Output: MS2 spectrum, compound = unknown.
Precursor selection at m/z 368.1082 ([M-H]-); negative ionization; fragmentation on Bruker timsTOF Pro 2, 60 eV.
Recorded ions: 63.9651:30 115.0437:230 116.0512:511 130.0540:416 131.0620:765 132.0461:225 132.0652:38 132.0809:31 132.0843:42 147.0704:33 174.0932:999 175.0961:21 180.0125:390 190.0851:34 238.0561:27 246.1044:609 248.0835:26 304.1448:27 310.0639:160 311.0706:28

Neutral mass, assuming [M-H]-: 368.1082 + 1.0073 = 369.1155 Da.
Mass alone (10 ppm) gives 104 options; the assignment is C19H19N3O3S, error +2.1 ppm, RDBE 12.
Explaining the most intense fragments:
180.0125 C8H6NO2S-, loss of C11H12N2O
174.0932 C11H12NO-, loss of C8H6N2O2S
132.0461 C8H6NO-, loss of C11H12N2O2S
131.0620 C8H7N2-, loss of C11H11NO3S
130.0540 C8H6N2-, loss of C11H12NO3S
116.0512 C8H6N-, loss of C11H12N2O3S
115.0437 C8H5N-, loss of C11H13N2O3S
Taken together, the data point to CC(=O)N1c2ccc(S(=O)(=O)Nc3ccc4[nH]ccc4c3)cc2CC1C (C19H19N3O3S).
